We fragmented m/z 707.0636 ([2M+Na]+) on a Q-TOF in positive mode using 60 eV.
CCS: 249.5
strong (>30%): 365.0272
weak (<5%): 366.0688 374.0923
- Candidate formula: C13H15ClN4OS2
